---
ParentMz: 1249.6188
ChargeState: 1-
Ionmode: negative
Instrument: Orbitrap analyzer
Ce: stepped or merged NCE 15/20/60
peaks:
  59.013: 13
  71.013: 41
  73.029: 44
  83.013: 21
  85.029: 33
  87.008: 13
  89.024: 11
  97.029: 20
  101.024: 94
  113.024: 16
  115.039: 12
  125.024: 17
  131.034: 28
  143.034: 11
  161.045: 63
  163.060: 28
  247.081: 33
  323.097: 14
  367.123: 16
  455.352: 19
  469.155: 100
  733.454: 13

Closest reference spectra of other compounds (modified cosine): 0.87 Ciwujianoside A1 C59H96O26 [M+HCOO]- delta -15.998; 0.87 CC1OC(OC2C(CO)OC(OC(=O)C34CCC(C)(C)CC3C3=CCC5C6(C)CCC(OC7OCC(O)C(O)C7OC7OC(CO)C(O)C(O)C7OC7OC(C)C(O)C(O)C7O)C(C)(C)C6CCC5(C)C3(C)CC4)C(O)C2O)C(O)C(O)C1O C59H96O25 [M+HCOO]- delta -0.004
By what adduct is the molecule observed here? [M+HCOO]-
Calculate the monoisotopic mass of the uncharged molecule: 1204.6241
Suggest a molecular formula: C59H96O25
What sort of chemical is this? Lipids and lipid-like molecules / Prenol lipids
Biosynthetic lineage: Terpenoids / Triterpenoids / Oleanane triterpenoids
Proposed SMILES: CC1OC(OC2C(CO)OC(OCC3OC(OC(=O)C45CCC(C)(C)CC4C4=CCC6C7(C)CCC(OC8OCC(O)C(O)C8OC8OC(C)C(O)C(O)C8O)C(C)(C)C7CCC6(C)C4(C)CC5)C(O)C(O)C3O)C(O)C2O)C(O)C(O)C1O
Name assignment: Hederasaponin B
Has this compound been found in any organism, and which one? Hedera helix, Eleutherococcus senticosus, Anemone flaccida, Pulsatilla cernua and others
